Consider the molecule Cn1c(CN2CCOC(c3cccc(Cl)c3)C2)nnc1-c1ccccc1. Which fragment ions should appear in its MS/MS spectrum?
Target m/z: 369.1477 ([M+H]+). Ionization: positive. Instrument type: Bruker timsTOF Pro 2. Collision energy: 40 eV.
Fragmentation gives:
s, 30-100%: 160.0874 [C9H10N3+] 180.0579 [C10H11ClN+] 210.0683 [C11H13ClNO+]
m, 5-30%: 125.0162 [C7H6Cl+] 139.0315 [C8H8Cl+]
w, 0-5%: 130.0657 [C9H8N+] 145.0890 [C10H11N+] 151.0315 [C9H8Cl+]
Ion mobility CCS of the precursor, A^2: 186.7
